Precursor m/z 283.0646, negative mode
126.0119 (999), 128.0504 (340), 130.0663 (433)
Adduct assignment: [M-H]-. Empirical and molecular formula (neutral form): C16H13ClN2O. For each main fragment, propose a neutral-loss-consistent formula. 130.0663 C9H8N-, 128.0504 C9H6N-, 126.0119 C6H5ClN-. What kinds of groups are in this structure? amide, benzene ring, indole, aryl chloride. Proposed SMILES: O=C(Cc1c[nH]c2ccccc12)Nc1cccc(Cl)c1. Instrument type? Bruker timsTOF Pro 2. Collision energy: 40 eV. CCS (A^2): 166.5.
